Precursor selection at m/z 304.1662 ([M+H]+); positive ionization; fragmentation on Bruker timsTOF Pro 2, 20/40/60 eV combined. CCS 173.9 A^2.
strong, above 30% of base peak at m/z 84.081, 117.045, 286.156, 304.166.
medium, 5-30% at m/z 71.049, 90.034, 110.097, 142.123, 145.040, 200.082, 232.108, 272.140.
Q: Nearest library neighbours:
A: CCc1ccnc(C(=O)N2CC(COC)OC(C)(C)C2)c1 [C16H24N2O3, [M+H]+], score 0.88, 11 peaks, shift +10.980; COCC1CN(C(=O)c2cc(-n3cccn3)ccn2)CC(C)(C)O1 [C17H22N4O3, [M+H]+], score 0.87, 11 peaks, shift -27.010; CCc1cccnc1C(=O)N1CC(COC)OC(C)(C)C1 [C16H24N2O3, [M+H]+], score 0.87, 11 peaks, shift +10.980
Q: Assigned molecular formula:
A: C16H21N3O3
Q: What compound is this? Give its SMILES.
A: COCC1CN(C(=O)c2ccc(C#N)c(C)n2)CC(C)(C)O1
